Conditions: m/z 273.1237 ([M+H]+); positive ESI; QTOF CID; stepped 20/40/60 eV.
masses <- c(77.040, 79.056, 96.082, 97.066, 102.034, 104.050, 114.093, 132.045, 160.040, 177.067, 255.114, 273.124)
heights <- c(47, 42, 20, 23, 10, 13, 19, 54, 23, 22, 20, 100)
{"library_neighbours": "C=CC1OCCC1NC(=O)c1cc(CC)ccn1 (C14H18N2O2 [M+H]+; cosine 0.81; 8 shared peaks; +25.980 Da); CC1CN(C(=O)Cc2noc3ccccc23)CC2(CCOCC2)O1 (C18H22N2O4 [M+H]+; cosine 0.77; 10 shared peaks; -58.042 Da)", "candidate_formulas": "C15H16N2O3 (+1.2 ppm), C12H17FN2O4 (-3.0 ppm), C7H20N4O5S (+3.6 ppm); 28 CHNOPSFCl formulas within 10 ppm", "formula": "C15H16N2O3", "neutral_losses": "H2O (water) to 255.114", "smiles": "O=C(Cc1noc2ccccc12)NC1CC2CCC1O2"}
